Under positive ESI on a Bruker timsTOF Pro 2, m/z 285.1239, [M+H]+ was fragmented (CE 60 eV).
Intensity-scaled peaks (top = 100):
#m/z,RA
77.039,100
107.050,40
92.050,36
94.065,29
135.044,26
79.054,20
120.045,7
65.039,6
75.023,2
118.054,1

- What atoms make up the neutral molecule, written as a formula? C16H16N2O3
- Structure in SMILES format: CNC(=O)c1cccc(NC(=O)c2cc(C)ccc2O)c1
